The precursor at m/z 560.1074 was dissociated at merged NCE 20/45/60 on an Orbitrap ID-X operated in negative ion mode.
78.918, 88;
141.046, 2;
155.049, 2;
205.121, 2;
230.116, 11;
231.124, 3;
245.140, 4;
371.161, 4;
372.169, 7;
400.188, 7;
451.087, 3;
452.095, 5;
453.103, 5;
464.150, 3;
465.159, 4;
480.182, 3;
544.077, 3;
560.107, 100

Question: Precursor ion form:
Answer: [M-H]-
Question: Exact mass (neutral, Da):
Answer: 561.1158
Question: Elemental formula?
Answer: C23H28BrN7O3S
Question: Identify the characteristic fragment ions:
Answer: 78.918 = bromide
Question: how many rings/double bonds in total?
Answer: 13
Question: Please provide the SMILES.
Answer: CNS(=O)(=O)c1ccccc1Nc1nc(Nc2ccc(N3CCN(C)CC3)cc2OC)ncc1Br
Question: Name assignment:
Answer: ALK inhibitor 1
